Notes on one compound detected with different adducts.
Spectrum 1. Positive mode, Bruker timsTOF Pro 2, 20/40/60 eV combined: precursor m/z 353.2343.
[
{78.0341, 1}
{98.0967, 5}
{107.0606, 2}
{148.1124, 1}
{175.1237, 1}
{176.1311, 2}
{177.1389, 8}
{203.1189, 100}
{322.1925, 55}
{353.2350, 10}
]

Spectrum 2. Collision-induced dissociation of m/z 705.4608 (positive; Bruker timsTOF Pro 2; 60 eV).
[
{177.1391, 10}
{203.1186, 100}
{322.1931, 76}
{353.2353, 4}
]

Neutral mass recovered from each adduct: 352.2270 from 353.2343 as [M+H]+, 352.2268 from 705.4608 as [2M+H]+.
Question: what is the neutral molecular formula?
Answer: C21H28N4O
Question: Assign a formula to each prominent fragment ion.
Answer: from the [2M+H]+ precursor, 353.2353 C21H29N4O+, 322.1931 C20H24N3O+, 203.1186 C12H15N2O+, 177.1391 C11H17N2+
Question: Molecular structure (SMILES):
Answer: C(NC(=O)c1ccc(N2CCC(C)CC2)nc1)c1ccc(CNC)cc1
